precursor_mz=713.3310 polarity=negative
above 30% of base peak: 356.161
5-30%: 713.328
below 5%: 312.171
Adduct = [2M-H]-
Neutral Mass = 357.1689
Formula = C19H23N3O4
Precursor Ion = C38H45N6O8-
Rdbe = 10
Groups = carboxylic acid; amide; alcohol; benzene ring; pyrazole
Smiles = Cc1c(C(=O)O)cnn1-c1ccc(C(=O)NCC2CCCCC2O)cc1
Instrument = Bruker timsTOF Pro 2
Collision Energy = 20 eV
Ccs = 273.8
